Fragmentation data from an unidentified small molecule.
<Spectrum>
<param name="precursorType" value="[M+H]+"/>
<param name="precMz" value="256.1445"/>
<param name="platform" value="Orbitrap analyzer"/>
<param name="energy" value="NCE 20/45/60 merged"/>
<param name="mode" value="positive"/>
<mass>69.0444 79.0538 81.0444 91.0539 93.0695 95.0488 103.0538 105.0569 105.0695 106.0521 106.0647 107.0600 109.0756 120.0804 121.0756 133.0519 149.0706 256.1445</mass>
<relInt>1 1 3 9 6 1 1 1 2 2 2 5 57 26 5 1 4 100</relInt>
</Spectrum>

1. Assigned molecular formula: C15H17N3O
2. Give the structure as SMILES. Cc1ccccc1NC(=O)Cn1ccnc1C1CC1
